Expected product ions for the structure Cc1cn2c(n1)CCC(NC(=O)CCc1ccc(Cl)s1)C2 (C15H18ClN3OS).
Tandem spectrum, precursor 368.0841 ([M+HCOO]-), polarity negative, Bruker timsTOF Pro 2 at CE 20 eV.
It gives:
109.0123[100%] 286.1010[37%] 322.0822[26%]
CCS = 190.9
